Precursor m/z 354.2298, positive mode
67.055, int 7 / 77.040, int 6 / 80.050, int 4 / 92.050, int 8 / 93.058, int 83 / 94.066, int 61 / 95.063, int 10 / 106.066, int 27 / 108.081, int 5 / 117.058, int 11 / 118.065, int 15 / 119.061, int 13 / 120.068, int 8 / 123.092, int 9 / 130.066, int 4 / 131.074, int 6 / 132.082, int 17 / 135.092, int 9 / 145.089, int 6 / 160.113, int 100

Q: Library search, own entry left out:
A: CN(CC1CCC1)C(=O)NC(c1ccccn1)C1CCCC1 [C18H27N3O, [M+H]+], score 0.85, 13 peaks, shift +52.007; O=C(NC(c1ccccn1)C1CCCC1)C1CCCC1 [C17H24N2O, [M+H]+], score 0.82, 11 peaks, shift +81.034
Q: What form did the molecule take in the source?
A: [M+H]+
Q: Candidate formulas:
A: C20H27N5O (+2.7 ppm), C12H31N7O3S (+4.6 ppm), C19H31NO5 (+6.5 ppm); 21 CHNOPSFCl formulas within 10 ppm
Q: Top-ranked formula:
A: C20H27N5O
Q: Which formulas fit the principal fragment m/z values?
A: 160.113 C11H14N+; 94.066 C6H8N+; 93.058 C6H7N+
Q: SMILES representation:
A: c1(C2CC2)cnn(C)c1CNC(=O)NC1CCCC1Cc1ccccn1
Q: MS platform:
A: Bruker timsTOF Pro 2
Q: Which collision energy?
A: 60 eV
Q: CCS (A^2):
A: 184.0
